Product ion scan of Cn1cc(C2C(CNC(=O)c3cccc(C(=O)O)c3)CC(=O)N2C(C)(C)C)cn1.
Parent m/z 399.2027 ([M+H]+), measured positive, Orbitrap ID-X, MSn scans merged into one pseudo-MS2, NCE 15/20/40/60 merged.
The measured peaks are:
above 30% of base peak: 121.0760 166.0975 178.0976
5-30%: 53.0386 65.0385 80.0494 94.0651 95.0603 105.0447 106.0651 118.0525 119.0603 133.0760 149.0709 161.0709 234.1604
